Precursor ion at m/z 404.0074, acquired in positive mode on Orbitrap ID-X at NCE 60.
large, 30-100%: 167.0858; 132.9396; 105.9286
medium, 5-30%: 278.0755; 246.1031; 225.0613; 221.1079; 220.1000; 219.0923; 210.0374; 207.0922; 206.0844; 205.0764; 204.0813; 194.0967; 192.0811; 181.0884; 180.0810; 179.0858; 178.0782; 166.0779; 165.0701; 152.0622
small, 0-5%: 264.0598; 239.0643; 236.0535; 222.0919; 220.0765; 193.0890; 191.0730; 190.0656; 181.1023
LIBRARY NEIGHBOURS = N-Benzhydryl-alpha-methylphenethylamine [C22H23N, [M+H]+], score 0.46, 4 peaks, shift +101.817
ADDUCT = [M+H]+
NEUTRAL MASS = 402.9990
FORMULA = C17H14BrN3O2S
RDBE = 12
NAME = Lesinurad
SMILES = c12ccccc1c(-n1c(Br)nnc1SCC(=O)O)ccc2C1CC1
